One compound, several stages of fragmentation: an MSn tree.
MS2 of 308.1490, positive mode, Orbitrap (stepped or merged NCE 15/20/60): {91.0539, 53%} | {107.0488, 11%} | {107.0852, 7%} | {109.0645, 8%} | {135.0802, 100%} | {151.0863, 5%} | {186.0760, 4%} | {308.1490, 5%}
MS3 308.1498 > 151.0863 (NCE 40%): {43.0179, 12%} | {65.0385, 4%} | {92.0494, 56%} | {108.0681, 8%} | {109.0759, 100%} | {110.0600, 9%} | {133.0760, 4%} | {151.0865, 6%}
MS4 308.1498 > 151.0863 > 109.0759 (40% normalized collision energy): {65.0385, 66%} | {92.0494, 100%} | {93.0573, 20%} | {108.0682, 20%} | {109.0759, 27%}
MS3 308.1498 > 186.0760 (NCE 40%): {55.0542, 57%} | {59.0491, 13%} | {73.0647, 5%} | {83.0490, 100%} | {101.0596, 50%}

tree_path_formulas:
C16H22NO5+ -(C8H10O)-> C8H12NO4+
1. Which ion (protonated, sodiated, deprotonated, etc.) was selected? [M+H]+
2. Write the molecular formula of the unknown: C16H21NO5
3. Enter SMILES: O=C(NCc1ccccc1OCC)C1CC(C)C(C(=O)O)O1
4. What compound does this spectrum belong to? rac-(2R,3R,5R)-5-{[(2-ethoxyphenyl)methyl]carbamoyl}-3-methyloxolane-2-carboxylic acid
